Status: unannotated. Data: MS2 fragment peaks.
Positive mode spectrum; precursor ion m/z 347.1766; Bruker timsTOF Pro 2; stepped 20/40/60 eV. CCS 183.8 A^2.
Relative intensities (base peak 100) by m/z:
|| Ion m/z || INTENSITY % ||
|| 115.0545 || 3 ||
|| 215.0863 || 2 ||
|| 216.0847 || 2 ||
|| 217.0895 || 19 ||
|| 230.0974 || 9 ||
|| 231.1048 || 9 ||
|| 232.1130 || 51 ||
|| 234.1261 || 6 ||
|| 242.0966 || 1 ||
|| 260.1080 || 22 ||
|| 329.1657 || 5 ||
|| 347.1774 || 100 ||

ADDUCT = [M+H]+
NEUTRAL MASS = 346.1681
PRECURSOR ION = C22H23N2O2+
FRAGMENTS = 329.1657 C22H21N2O+; 260.1080 C18H14NO+; 232.1130 C17H14N+; 231.1048 C17H13N+; 230.0974 C17H12N+; 217.0895 C16H11N+
NEUTRAL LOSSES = H2O (water) to 329.1657
FORMULA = C22H22N2O2
RDBE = 13
GROUPS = amide; alcohol; benzene ring; pyridine; pyrrolidine
SMILES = N1(C(=O)Cc2c(C)nc3ccccc3c2-c2ccccc2)CCC(O)C1
